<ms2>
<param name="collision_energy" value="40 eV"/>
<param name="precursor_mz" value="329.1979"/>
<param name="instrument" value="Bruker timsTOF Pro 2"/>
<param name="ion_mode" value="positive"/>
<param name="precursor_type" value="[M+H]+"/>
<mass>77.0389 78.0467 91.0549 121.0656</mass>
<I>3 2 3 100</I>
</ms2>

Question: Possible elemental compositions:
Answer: C18H24N4O2 (+2.1 ppm), C15H30F2O3S (+6.9 ppm), C12H29ClN4O4 (+8.8 ppm); 29 CHNOPSFCl formulas within 10 ppm
Question: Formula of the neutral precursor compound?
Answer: C18H24N4O2
Question: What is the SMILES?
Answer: COc1ccc(Cn2ccc(NC(=O)N3CCCC3(C)C)n2)cc1
